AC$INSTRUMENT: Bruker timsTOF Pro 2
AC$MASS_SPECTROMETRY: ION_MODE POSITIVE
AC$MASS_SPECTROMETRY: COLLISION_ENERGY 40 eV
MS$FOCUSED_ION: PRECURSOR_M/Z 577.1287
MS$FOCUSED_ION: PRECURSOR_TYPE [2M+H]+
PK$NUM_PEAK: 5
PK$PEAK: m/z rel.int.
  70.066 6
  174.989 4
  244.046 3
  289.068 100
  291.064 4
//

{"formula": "C11H16N2O3S2", "precursor_ion": "C22H33N4O6S4+", "fragments": "244.046 C10H14NO2S2+, 174.989 C6H7O2S2+, 70.066 C4H8N+", "diagnostic_ions": "70.066 = pyrrolinium (proline/pyrrolidine immonium)", "groups": "amide; sulfone; secondary amine; pyrrolidine; thiophene", "smiles": "CS(=O)(=O)c1ccc(CNC(=O)C2CCCN2)s1"}
